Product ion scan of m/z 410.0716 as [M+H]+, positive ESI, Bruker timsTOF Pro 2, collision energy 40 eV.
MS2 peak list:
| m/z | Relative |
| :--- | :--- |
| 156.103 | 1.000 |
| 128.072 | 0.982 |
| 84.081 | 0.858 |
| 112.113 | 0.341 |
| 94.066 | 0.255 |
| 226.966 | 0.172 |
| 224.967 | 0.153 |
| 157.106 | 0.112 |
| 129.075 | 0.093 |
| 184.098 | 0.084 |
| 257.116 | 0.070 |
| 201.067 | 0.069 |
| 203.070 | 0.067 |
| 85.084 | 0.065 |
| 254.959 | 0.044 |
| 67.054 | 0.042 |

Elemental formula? C17H20BrN3O4. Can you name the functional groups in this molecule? amide; lactam; carbamate; benzene ring; piperidine; aryl bromide. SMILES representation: CCOC(=O)N1CCCC(C(=O)N2CC(=O)Nc3cc(Br)ccc32)C1.
